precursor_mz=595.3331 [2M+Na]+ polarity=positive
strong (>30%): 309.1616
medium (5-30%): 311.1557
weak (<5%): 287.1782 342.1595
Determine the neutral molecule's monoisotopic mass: 286.1715
Proposed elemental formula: C14H26N2O2S
MS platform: Bruker timsTOF Pro 2
Collision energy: 20 eV
CCS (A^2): 245.9
